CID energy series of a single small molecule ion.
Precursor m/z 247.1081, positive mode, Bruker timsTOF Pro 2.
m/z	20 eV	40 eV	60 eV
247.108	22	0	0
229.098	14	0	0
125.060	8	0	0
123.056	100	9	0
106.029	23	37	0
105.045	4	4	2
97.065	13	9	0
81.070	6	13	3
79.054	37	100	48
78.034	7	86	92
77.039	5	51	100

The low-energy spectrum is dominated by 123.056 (C6H7N2O+), the high-energy spectrum by 77.039 (C6H5+).
{"adduct": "[M+H]+", "fragments": "229.098 C13H13N2O2+, 123.056 C6H7N2O+, 106.029 C6H4NO+, 97.065 C6H9O+, 81.070 C6H9+, 79.054 C6H7+, 78.034 C5H4N+, 77.039 C6H5+", "formula": "C13H14N2O3", "smiles": "O=C(NC1CC(C(=O)O)C2CC12)c1ccccn1"}
